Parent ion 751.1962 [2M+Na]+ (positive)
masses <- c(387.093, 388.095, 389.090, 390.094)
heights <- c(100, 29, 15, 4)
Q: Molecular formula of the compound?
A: C16H20N4O2S2
Q: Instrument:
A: Bruker timsTOF Pro 2
Q: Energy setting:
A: 60 eV
Q: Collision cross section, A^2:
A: 267.9
